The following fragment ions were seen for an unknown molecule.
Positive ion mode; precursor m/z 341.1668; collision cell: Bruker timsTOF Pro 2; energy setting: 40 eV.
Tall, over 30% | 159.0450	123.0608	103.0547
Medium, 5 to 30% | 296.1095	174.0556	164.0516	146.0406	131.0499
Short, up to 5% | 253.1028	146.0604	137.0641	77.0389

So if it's [M+H]+, the molecule itself is 341.1668 - 1.0073 = 340.1595 Da.
formula_candidates=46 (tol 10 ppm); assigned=C20H21FN2O2; error=+2.4 ppm; rdbe=11
Reading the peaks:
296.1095 C18H15FNO2+, loss of dimethylamine or ethylamine (C2H7N)
174.0556 C10H8NO2+, loss of C10H14FN
159.0450 C10H7O2+, loss of C10H15FN2
123.0608 C8H8F+, loss of C12H14N2O2
103.0547 C8H7+, loss of C12H15FN2O2
Proposed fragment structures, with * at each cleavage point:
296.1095 *Cc1c(C(=O)NCCc2ccc(F)cc2)oc2ccccc12
159.0450 *Cc1c(C(*)=O)oc2ccccc12
123.0608 *CCc1ccc(F)cc1
103.0547 *CCc1ccc(*)cc1
Hence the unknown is CN(C)Cc1c(C(=O)NCCc2ccc(F)cc2)oc2ccccc12, corresponding to C20H21FN2O2.
